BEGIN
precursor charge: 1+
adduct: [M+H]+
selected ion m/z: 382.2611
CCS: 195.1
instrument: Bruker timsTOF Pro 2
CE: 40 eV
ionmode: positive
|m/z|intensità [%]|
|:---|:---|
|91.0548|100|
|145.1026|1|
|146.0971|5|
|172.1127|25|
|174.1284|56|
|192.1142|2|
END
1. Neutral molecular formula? C22H31N5O
2. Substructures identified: lactam; secondary amine; tertiary amine; benzene ring; piperidine; pyrazole
3. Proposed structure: CCn1cc(C2NC(=O)CCC2NC2CCN(Cc3ccccc3)CC2)cn1
